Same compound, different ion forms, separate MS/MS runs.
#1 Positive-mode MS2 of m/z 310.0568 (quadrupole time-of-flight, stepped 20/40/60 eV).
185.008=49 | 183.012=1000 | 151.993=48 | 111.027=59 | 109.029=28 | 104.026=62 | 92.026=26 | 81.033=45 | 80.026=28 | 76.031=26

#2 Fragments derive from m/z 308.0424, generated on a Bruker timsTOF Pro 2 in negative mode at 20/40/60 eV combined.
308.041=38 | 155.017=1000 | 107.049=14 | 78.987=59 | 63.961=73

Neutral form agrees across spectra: 309.0495 from 310.0568 as [M+H]+; 309.0497 from 308.0424 as [M-H]-.
formula	C14H15NO3S2
fragments	from the [M+H]+ precursor, 183.012 C8H7O3S+; 151.993 C7H4O2S+; 111.027 C6H7S+; 104.026 C7H4O+
name	2-methanesulfonyl-N-[2-(thiophen-2-yl)ethyl]benzamide
smiles	CS(=O)(=O)c1ccccc1C(=O)NCCc1cccs1
